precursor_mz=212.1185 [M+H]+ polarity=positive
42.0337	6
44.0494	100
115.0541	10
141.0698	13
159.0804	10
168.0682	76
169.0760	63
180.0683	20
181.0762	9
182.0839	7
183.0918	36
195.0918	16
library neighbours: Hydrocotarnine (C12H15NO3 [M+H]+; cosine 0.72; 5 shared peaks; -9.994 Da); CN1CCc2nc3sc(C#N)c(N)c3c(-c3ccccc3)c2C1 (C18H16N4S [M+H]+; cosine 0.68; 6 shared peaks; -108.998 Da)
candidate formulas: C13H13N3 (+1.3 ppm), C10H14FN3O (-4.1 ppm), C5H17N5O2S (+4.4 ppm)
formula: C13H13N3
fragments: 183.0918 C12H11N2+, 180.0683 C12H8N2+, 169.0760 C11H9N2+, 168.0682 C11H8N2+, 44.0494 C2H6N+
class: Organoheterocyclic compounds > Benzazepines
smiles: n1ccnc2cc3c(cc12)C1CNCC3C1
name: Varenicline
instrument: Orbitrap ID-X
collision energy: 60% (normalized)
